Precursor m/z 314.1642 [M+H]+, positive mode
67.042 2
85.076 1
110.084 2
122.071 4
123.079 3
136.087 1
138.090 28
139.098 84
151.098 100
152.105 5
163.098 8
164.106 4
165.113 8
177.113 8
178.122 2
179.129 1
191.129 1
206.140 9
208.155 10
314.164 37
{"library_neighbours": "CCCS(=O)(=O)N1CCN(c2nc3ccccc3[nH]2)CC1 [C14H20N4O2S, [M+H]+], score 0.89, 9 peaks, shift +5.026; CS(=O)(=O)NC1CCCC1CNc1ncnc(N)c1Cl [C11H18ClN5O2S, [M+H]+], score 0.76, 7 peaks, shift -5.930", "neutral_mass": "313.1572", "candidate_formulas": "C13H23N5O2S (-1.0 ppm), C13H29ClNO3P (-1.4 ppm), C14H29Cl2NO2 (-2.0 ppm), C15H24ClN3O2 (+3.9 ppm); 14 CHNOPSFCl formulas within 5 ppm", "formula": "C13H23N5O2S", "fragments": "208.155 C10H18N5+; 206.140 C10H16N5+; 177.113 C9H13N4+; 165.113 C8H13N4+; 163.098 C8H11N4+; 151.098 C7H11N4+; 139.098 C6H11N4+; 138.090 C6H10N4+", "groups": "sulfonamide; piperazine", "smiles": "CCCS(=O)(=O)N1CCN(c2cc(N(C)C)cnn2)CC1", "instrument": "Orbitrap ID-X", "collision_energy": "NCE 45%"}
